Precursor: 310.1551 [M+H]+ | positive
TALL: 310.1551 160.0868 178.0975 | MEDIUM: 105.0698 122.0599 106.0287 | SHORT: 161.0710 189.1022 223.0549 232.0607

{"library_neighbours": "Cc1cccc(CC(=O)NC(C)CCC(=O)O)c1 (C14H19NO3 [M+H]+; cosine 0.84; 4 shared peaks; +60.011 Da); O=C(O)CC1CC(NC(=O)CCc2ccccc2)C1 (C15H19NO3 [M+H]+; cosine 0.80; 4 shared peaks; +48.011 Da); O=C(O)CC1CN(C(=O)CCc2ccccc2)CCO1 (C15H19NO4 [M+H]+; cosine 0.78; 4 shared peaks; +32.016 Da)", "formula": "C18H19N3O2", "precursor_ion": "C18H20N3O2+", "smiles": "CC1=NN(C(=O)Cc2ccc(C)cc2)C(O)(c2cccnc2)C1", "instrument": "Orbitrap ID-X", "collision_energy": "NCE 20%"}
